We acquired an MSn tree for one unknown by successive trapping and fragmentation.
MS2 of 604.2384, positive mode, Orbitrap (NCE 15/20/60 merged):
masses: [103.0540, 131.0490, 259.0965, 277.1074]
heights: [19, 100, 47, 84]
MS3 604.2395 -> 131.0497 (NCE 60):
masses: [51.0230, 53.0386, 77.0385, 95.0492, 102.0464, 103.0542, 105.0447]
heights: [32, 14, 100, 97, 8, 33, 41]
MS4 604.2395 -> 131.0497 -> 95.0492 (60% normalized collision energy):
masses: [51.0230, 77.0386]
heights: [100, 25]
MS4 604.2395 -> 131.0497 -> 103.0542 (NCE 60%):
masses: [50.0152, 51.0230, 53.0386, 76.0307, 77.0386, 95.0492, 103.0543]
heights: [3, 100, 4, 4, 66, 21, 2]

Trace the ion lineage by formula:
C30H38NO12+ -(C21H31NO11)-> C9H7O+ -(C3)-> C6H7O+
C30H38NO12+ -(C21H31NO11)-> C9H7O+ -(CO)-> C8H7+
1. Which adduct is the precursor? [M+NH4]+
2. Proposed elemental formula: C30H34O12
3. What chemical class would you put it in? Cinnamic acids and derivatives / Cinnamic acid esters
4. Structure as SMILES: CC1OC(OCC2OC(OC(=O)C=Cc3ccccc3)C(O)C(O)C2O)C(OC(=O)C=Cc2ccccc2)C(O)C1O
